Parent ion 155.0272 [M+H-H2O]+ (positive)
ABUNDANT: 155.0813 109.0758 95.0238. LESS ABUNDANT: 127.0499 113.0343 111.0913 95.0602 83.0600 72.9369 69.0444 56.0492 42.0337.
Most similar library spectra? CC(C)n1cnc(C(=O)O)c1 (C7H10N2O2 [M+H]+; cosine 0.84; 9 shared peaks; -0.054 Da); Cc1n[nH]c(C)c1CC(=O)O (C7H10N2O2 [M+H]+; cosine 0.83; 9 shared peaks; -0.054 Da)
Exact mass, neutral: 172.0306
MolecularFormula: C6H8N2O2S
Formula, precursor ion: C6H7N2OS+
Write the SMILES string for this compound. CCNc1nc(C(=O)O)cs1
Assigned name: 2-(ethylamino)-1,3-thiazole-4-carboxylic acid
Instrument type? Orbitrap ID-X, MSn scans merged into one pseudo-MS2
Energy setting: merged NCE 20/30/40/60
